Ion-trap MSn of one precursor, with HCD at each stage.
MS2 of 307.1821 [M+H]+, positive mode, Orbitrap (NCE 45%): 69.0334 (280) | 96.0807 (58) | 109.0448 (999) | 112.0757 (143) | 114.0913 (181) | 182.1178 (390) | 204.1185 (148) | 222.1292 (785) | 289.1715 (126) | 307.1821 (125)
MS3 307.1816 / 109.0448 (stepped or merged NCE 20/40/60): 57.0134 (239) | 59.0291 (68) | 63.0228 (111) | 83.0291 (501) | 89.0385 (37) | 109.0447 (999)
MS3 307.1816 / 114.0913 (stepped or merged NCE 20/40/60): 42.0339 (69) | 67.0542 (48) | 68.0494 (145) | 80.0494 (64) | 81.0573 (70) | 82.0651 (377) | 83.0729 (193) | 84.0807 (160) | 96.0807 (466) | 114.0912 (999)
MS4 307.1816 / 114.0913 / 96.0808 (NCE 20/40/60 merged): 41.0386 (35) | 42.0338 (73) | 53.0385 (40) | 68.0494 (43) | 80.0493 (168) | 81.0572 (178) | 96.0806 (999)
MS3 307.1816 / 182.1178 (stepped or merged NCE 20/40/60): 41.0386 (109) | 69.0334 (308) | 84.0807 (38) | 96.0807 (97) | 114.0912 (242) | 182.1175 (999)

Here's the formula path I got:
C17H24FN2O2+, minus C10H18N2O2 gives C7H6F+
C17H24FN2O2+, minus C11H12FNO gives C6H12NO+, minus H2O gives C6H10N+
C17H24FN2O2+, minus C7H8FN gives C10H16NO2+
{"formula": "C17H23FN2O2", "smiles": "O=C(NC1CN(Cc2cccc(F)c2)CCC1CO)C1CC1"}
